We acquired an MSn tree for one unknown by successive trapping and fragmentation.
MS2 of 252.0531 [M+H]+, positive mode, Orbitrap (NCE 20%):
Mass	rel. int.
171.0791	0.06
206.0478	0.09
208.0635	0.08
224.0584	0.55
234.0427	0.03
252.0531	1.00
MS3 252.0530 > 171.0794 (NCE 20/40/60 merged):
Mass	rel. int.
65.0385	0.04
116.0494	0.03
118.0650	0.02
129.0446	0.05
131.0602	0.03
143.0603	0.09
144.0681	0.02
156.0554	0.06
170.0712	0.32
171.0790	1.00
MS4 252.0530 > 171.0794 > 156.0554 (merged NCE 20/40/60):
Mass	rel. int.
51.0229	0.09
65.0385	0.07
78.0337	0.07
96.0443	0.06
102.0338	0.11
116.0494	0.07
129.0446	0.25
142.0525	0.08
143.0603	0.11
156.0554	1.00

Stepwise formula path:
C11H11ClN3O2+ -(CH2ClO2)-> C10H9N3+ -(CH3)-> C9H6N3+
formula	C11H10ClN3O2
smiles	Cc1cc(C)n(-c2ccc(Cl)c(C(=O)O)n2)n1
